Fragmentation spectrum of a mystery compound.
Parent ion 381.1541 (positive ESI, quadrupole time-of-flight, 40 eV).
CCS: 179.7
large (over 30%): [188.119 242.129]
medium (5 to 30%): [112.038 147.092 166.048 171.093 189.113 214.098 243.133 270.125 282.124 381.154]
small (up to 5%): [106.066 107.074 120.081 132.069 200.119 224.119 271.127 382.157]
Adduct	[M+H]+
Formula	C18H19F3N4O2
Smiles	n1(-c2ccc(C)cc2)nc(C)cc1NC(=O)C1CC(=O)N(CC(F)(F)F)C1
